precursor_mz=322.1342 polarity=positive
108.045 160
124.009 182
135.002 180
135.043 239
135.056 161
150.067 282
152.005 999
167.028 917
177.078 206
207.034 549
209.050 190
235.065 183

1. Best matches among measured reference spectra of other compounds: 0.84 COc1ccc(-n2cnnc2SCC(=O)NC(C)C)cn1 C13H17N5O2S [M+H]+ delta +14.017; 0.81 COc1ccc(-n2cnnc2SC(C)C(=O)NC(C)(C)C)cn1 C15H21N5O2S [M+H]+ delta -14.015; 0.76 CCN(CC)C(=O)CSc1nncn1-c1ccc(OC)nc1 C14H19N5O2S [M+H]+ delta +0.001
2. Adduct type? [M+H]+
3. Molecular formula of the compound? C14H19N5O2S
4. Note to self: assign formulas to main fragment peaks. 235.065 C10H11N4OS+; 209.050 C8H9N4OS+; 207.034 C8H7N4OS+; 177.078 C8H9N4O+; 108.045 C6H6NO+
5. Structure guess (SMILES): COc1ccc(-n2cnnc2SC(C)C(=O)NC(C)C)cn1
6. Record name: 2-{[4-(6-methoxypyridin-3-yl)-4H-1,2,4-triazol-3-yl]sulfanyl}-N-(propan-2-yl)propanamide
7. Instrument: Bruker timsTOF Pro 2
8. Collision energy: 60 eV
9. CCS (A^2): 177.2
